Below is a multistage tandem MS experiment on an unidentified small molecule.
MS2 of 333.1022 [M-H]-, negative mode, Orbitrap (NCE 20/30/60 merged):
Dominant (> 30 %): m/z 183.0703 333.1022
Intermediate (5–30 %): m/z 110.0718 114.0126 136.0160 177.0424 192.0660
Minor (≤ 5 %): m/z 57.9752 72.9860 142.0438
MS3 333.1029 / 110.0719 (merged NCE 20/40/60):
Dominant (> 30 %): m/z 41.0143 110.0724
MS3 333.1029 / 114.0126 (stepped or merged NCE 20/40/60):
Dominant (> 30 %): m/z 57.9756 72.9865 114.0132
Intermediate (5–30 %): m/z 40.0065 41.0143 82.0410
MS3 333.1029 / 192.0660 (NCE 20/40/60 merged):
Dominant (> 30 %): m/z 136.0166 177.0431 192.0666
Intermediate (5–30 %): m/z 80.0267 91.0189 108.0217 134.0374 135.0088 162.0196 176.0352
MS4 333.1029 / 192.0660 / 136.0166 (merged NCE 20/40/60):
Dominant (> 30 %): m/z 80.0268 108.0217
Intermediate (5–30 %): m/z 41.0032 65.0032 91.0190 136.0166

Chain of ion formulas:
C15H17N4O3S-, minus C12H13NO3 gives C3H4N3S-
C15H17N4O3S-, minus C5H7N3S gives C10H10NO3-, minus C3H6N gives C7H4O3-
FORMULA	C15H18N4O3S
NAME	5-methoxy-2-[4-(5-methyl-1,3,4-thiadiazol-2-yl)piperazine-1-carbonyl]phenol
SMILES	COc1ccc(C(=O)N2CCN(c3nnc(C)s3)CC2)c(O)c1
